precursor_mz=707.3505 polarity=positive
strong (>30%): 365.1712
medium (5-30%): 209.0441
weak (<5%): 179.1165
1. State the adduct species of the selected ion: [2M+Na]+
2. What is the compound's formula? C17H22N6O2
3. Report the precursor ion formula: C34H44N12NaO4+
4. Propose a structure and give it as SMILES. CCNC(=O)C1CCCN(C(=O)Nc2ccc(-n3cccn3)nc2)C1
5. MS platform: Bruker timsTOF Pro 2
6. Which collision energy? 40 eV
7. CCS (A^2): 253.9
